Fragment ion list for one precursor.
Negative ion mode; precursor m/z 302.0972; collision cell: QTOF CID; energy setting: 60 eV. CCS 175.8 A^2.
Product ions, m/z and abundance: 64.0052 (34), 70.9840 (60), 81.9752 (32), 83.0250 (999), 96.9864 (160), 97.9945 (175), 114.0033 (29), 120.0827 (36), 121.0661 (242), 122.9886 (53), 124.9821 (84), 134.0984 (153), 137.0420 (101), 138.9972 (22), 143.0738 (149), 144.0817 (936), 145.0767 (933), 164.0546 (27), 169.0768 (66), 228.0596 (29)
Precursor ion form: [M-H]-
Calc. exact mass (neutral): 303.1041
Parent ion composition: C15H16N3O2S-
What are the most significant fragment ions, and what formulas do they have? 144.0817 C10H10N-; 97.9945 C3H2N2S-; 96.9864 C3HN2S-
Give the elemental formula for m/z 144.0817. C10H10N-
Q: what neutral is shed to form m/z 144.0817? C5H6N2O2S
Based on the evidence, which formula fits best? C15H17N3O2S
How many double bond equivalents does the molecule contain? 9
Please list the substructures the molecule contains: amide, benzene ring, thiazole
Assigned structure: c1sc(NC(C)=O)nc1C(=O)N(C)c1cc(C)cc(C)c1
